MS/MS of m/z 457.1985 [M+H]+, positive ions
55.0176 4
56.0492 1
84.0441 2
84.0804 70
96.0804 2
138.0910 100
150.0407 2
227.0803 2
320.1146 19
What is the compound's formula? C25H24N6O3. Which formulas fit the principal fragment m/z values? 320.1146 C17H14N5O2+, 138.0910 C8H12NO+, 84.0804 C5H10N+, 55.0176 C3H3O+. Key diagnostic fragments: 84.0804 = tetrahydropyridinium (piperidine type). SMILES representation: C=CC(=O)N1CCCC(n2c(=O)n(-c3ccc(Oc4ccccc4)cc3)c3c(N)ncnc32)C1. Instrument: Orbitrap ID-X. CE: NCE 45.
